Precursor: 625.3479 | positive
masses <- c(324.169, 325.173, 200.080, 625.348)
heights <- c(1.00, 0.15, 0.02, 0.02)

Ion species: [2M+Na]+
Identify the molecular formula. C17H23N3O2
Fragment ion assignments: 324.169 C17H23N3NaO2+
Structure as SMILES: N#CCCCOc1cccnc1NC(=O)CC1CCCCC1
MS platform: Bruker timsTOF Pro 2
CE: stepped 20/40/60 eV
CCS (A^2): 263.0
